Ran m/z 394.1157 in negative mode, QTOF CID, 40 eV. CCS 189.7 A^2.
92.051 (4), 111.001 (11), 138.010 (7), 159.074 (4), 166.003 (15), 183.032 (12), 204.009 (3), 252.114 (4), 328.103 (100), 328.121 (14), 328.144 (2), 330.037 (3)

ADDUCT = [M+HCOO]-
CANDIDATE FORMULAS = C15H19ClF3N3O (+1.8 ppm), C12H16N9O2P (+3.0 ppm), C14H23NO7S (-5.8 ppm), C16H14F3N5O (+7.0 ppm), C15H19N5O3S (-9.6 ppm); 77 CHNOPSFCl formulas within 10 ppm
FORMULA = C15H19ClF3N3O
FRAGMENTS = 328.103 C15H17ClF2N3O-, 183.032 C8H8ClN2O-, 111.001 C6H4Cl-
SMILES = O=C(NCc1ccc(Cl)cc1)NCC1CCN(CC(F)(F)F)C1
